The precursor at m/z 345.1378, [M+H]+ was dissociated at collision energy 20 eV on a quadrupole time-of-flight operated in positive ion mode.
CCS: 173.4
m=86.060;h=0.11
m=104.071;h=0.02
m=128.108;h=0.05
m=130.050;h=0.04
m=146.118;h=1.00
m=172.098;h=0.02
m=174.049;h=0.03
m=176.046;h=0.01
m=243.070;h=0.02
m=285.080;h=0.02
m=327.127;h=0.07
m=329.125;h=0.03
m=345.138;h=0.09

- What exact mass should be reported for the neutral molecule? 344.1303
- Possible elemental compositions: C16H22ClFN2O3 (+0.7 ppm), C14H18F6N2O (-5.3 ppm), C9H18F6N4O3 (+6.4 ppm); 70 CHNOPSFCl formulas within 10 ppm
- Which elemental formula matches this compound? C16H22ClFN2O3
- Which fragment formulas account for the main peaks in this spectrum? 327.127 C16H21ClFN2O2+; 146.118 C7H16NO2+; 86.060 C4H8NO+
- Structural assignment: CC(O)CC1COCCN1C(=O)NCCc1c(F)cccc1Cl
- So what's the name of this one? N-[2-(2-chloro-6-fluorophenyl)ethyl]-3-(2-hydroxypropyl)morpholine-4-carboxamide
